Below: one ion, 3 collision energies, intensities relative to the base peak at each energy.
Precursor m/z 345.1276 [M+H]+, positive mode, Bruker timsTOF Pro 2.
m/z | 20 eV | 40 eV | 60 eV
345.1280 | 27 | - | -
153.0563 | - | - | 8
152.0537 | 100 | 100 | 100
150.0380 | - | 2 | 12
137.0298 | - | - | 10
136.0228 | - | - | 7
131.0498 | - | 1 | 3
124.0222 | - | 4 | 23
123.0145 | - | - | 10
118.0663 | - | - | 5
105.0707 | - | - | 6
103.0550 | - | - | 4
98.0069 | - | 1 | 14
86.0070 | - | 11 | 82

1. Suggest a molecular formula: C18H20N2O3S
2. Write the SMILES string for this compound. O=C(CCc1ccc(C(=O)O)cc1)NC1(c2nccs2)CCCC1
3. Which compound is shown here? 4-(2-{[1-(1,3-thiazol-2-yl)cyclopentyl]carbamoyl}ethyl)benzoic acid
